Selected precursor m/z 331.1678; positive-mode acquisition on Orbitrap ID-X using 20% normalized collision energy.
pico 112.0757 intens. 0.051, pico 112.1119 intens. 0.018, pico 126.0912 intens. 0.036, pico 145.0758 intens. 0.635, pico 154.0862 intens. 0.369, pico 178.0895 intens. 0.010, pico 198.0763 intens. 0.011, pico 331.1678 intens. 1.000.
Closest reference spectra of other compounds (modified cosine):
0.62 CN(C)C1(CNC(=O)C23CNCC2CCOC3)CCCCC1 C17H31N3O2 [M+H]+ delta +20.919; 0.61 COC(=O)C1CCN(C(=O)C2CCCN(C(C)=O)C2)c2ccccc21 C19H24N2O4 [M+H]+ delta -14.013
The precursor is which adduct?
[M+H]+
Anyone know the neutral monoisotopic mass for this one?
330.1613
MolecularFormula:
C15H26N2O4S
Peak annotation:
154.0862 C8H12NO2+; 126.0912 C7H12NO+; 112.0757 C6H10NO+
Elucidated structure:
CC(=O)N1CCCC(C(=O)N2CCC(C)(C)S(=O)(=O)CC2)C1
